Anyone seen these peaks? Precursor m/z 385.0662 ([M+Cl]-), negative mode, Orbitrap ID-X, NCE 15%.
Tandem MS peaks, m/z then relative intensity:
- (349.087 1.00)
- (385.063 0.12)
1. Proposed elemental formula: C16H19ClN4OS
2. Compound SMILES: c1nc(NCc2ccc(Cl)cc2)cc(SCC(=O)NCCC)n1
